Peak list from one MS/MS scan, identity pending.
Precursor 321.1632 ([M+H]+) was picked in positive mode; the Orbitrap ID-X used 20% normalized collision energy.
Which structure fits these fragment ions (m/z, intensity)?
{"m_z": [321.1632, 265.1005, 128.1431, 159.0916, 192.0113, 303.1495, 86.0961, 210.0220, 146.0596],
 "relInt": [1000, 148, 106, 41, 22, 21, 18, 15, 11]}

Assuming [M+H]+, subtracting the adduct gives 321.1632 - 1.0073 = 320.1559 Da for the neutral.
Accurate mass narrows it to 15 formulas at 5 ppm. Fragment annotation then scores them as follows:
C11H23F3N2O5 +0.1 ppm, 77%
C17H24N2O2S +0.2 ppm, 91%
C15H18F2N6 -0.6 ppm, 82%
C10H24N8S2 -1.9 ppm, 71%
Peak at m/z 192.0113: consistent with C9H6NO2S+ from C17H24N2O2S, impossible for C15H18F2N6.
The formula C17H24N2O2S best accounts for the observed fragments, at +0.2 ppm and RDBE 7.
What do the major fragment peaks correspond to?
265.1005 C13H17N2O2S+, loss of butene (C4H8)
128.1431 C8H18N+, loss of C9H7NO2S
Note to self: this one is CCCCN(CCCC)S(=O)(=O)c1cccc2cccnc12, C17H24N2O2S.
